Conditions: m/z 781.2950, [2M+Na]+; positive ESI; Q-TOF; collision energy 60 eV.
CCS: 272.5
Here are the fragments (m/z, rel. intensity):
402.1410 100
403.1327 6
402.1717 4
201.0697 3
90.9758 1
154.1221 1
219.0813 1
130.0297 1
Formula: C21H21N3O4
Precursor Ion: C42H42N6NaO8+
Groups: ester; amide; benzene ring
Smiles: C(OC(=O)c1nn(CC)c(=O)c2ccccc12)C(=O)Nc1ccccc1CC
